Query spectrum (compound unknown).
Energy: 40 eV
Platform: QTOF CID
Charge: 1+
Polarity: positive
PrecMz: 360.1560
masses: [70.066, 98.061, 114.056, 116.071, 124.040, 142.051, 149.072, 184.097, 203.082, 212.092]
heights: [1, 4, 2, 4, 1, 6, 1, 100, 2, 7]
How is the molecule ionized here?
[M+H]+
What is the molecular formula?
C18H21N3O5
Output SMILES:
COc1ccc(-c2noc(CCCC(=O)N3CCC(C(=O)O)C3)n2)cc1
